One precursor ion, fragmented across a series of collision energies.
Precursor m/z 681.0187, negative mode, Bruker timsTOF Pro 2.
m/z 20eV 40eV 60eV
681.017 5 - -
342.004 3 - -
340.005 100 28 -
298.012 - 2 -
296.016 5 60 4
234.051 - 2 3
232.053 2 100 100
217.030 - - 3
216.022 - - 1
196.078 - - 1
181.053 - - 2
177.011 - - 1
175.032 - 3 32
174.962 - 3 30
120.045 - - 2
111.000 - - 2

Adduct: [2M-H]-
Fragments: 340.005 C14H11ClNO5S-; 296.016 C13H11ClNO3S-; 174.962 C6H4ClO2S-
Formula: C14H12ClNO5S
Smiles: OC(=O)c1ccc(S(=O)(=O)N(C)c2cccc(O)c2)cc1Cl
